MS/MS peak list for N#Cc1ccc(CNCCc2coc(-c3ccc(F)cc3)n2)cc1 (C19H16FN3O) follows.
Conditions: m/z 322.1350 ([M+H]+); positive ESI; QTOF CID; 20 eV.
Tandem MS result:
big peaks: [178.0669 [C10H9FNO+]]
mid-size peaks: [116.0499 [C8H6N+] 145.0765 [C9H9N2+]]
small peaks: [206.0856 [C11H11FN2O+] 322.1359 [C19H17FN3O+]]
CCS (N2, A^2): 179.1
